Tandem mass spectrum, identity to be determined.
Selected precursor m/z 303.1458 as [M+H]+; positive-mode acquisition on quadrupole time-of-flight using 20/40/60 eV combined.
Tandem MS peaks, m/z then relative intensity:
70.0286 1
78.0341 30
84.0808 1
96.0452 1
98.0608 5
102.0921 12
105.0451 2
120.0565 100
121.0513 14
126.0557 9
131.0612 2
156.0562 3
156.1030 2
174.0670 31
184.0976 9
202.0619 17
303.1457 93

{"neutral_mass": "302.1379", "formula": "C15H18N4O3", "smiles": "n1c(-c2ccccn2)noc1CCC(=O)N1CCOCC1C"}
